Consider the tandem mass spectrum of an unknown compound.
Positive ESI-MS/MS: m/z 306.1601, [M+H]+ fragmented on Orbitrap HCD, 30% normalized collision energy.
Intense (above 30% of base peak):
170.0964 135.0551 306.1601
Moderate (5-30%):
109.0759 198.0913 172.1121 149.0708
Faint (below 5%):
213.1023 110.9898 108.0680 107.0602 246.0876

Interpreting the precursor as [M+H]+ gives M = 306.1601 - 1.0073, i.e. 305.1528 Da.
Tolerance 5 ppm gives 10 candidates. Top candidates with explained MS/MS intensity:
C19H19N3O 0.0 ppm, 98%
C11H21ClFN7 -0.9 ppm, 74%
C9H17F2N9O +1.3 ppm, 98%
C16H20FN3O2 -3.7 ppm, 98%
Fragment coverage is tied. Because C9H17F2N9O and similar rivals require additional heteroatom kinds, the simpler C19H19N3O is chosen (0.0 ppm; RDBE 12).
The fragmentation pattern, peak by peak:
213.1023 C13H13N2O+, loss of C6H7N
198.0913 C13H12NO+, loss of C6H8N2
172.1121 C12H14N+, loss of C7H6N2O
170.0964 C12H12N+, loss of C7H8N2O
149.0708 C8H9N2O+, loss of C11H11N
135.0551 C7H7N2O+, loss of C12H13N
109.0759 C6H9N2+, loss of C13H11NO
Substructure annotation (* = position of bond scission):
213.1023 *NC(=O)Cc1cccn1-c1ccc(C)cc1
198.0913 *C(=O)Cc1cccn1-c1ccc(C)cc1
172.1121 *Cc1cccn1-c1ccc(C)cc1
170.0964 *Cc1cccn1-c1ccc(C)cc1
Thus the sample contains 2-[1-(4-METHYLPHENYL)-1H-PYRROL-2-YL]-N-[(PYRIDIN-4-YL)METHYL]ACETAMIDE (C19H19N3O), drawn as Cc1ccc(-n2cccc2CC(=O)NCc2ccncc2)cc1.
